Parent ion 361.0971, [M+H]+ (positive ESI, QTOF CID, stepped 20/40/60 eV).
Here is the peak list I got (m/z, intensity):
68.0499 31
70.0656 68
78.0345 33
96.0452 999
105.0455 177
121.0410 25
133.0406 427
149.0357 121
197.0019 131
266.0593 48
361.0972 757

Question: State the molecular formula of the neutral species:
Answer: C16H16N4O4S
Question: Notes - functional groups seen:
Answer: sulfonamide, benzene ring, pyridine, pyrrolidine, imidazole
Question: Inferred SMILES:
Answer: O=c1[nH]c2ccc(S(=O)(=O)N3CCC(Oc4cccnc4)C3)cc2[nH]1
